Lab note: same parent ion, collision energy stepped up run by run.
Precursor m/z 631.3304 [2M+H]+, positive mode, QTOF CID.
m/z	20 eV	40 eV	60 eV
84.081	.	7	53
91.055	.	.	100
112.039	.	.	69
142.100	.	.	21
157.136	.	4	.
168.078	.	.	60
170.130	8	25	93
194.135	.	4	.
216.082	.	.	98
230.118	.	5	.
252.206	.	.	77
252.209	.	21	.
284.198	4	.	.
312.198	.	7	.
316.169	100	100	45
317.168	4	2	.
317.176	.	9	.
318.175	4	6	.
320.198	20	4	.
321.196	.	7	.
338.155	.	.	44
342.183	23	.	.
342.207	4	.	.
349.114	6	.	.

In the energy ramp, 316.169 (C14H26N3O3S+) starts as the base peak and 91.055 (C7H7+) ends as it.
Q: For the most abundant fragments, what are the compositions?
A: 316.169 C14H26N3O3S+; 170.130 C8H16N3O+; 91.055 C7H7+; 84.081 C5H10N+
Q: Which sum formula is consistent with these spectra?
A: C14H25N3O3S
Q: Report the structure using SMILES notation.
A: CC(CS(=O)(=O)N1CCCC(N2CCNC2=O)C1)C1CC1
Q: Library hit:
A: 1-[1-(2-cyclopropylpropanesulfonyl)piperidin-3-yl]imidazolidin-2-one
